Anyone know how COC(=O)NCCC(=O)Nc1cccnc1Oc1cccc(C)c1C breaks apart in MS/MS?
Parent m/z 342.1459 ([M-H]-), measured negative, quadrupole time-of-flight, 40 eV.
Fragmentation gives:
213.104 (999), 108.033 (179), 121.065 (83), 171.068 (20)
